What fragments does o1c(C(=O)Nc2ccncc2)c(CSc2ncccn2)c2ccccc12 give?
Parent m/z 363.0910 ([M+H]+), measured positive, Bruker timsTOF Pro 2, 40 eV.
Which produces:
96.045 3
103.055 3 C8H7+
121.040 63 C6H5N2O+
131.050 100 C9H7O+
133.040 21
183.068 4
195.092 4 C13H11N2+
206.084 3 C14H10N2+
208.069 3
223.087 77 C14H11N2O+
236.059 8 C14H8N2O2+
241.043 16 C13H9N2OS+
251.082 60 C15H11N2O2+
269.038 2 C14H9N2O2S+
CCS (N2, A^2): 191.8
